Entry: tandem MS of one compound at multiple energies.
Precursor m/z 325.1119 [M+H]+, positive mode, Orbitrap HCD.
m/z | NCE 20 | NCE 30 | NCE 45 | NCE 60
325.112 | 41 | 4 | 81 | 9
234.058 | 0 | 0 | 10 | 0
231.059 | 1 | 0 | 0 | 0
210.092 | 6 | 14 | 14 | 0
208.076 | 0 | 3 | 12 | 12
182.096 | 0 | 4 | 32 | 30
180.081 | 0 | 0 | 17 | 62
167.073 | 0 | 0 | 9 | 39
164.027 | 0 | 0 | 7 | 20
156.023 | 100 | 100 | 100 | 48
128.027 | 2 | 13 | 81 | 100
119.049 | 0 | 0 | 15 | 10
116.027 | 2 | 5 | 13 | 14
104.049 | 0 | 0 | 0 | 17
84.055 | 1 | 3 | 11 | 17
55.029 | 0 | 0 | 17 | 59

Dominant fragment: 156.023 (C5H6N3OS+) at low energy, 128.027 (C4H6N3S+) at high energy.
{"fragments": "210.092 C14H12NO+, 208.076 C14H10NO+, 182.096 C13H12N+, 180.081 C13H10N+, 167.073 C12H9N+, 156.023 C5H6N3OS+, 128.027 C4H6N3S+, 119.049 C8H7O+", "formula": "C17H16N4OS", "smiles": "Cn1cnnc1SCC(=O)N(c1ccccc1)c1ccccc1"}
